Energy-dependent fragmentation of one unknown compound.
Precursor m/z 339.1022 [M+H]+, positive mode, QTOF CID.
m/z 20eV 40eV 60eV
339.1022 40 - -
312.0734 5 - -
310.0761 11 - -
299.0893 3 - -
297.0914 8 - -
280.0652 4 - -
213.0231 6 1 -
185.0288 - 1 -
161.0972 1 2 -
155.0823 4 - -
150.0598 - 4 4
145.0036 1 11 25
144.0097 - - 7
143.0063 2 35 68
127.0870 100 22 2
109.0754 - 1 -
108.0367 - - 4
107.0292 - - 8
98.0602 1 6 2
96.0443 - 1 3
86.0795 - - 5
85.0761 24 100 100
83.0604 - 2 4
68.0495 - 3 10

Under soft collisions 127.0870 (C6H11N2O+) leads; under hard collisions 85.0761 (C4H9N2+) leads.
Which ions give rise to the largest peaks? 310.0761 C14H14ClFN3O2+; 143.0063 C7H5ClF+; 127.0870 C6H11N2O+; 85.0761 C4H9N2+; 68.0495 C4H6N+
Empirical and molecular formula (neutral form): C15H16ClFN4O2
Structure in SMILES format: CC(=O)N1CCC(N)(c2nc(Cc3c(F)cccc3Cl)no2)C1
Substance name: 1-(3-amino-3-{3-[(2-chloro-6-fluorophenyl)methyl]-1,2,4-oxadiazol-5-yl}pyrrolidin-1-yl)ethan-1-one
